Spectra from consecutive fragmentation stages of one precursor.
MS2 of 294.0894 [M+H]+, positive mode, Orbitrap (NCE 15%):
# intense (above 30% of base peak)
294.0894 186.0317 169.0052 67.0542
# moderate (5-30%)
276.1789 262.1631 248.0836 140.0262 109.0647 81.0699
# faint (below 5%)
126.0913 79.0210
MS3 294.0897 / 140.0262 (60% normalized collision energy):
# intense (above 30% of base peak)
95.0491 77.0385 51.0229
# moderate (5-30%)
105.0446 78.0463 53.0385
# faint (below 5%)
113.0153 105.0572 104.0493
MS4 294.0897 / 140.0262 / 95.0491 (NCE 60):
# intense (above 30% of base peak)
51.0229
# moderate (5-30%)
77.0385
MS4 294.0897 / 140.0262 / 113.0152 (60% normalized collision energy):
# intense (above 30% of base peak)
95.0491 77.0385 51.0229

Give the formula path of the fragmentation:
C15H17ClNO3+, minus C8H10O3 gives C7H7ClN+, minus CHN gives C6H6Cl+
Composition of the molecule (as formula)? C15H16ClNO3. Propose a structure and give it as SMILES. O=C(CC1C=CCC1)NC(C(=O)O)c1ccc(Cl)cc1.
